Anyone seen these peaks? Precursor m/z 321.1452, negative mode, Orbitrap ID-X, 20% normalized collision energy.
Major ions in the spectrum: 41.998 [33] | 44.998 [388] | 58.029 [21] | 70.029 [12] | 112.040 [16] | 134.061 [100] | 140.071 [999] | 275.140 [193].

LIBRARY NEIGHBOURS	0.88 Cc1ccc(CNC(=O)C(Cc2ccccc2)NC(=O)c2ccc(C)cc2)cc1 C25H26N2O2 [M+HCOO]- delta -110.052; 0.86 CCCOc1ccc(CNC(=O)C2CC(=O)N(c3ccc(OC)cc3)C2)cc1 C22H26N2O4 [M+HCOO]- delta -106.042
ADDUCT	[M+HCOO]-
FORMULA	C15H20N2O3
FRAGMENTS	275.140 C15H19N2O3-; 140.071 C7H10NO2-; 134.061 C8H8NO-; 41.998 CNO-
RDBE	7
GROUPS	alcohol; urea; benzene ring
SMILES	C1CCC1(O)CCNC(=O)Nc1cccc2c1CCO2
